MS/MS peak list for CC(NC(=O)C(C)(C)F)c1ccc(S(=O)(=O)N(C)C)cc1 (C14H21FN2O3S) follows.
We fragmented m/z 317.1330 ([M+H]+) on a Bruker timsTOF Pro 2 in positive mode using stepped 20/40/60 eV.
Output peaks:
large (30-100%): 212.0747,148.1130,208.1140 [C12H15FNO+],103.0552 [C5H8FO+]
medium (5-30%): 77.0398 [C3H6FO+],317.1341 [C14H22FN2O3S+],121.0658,272.0760 [C12H15FNO3S+]
